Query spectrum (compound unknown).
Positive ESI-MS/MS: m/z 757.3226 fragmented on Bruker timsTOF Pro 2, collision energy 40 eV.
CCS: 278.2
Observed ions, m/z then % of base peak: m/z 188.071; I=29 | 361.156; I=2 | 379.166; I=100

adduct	[2M+H]+
formula	C22H22N2O4
smiles	O=C(O)C1CN(C(=O)c2ccc(N3CCCC3=O)cc2)CC1c1ccccc1
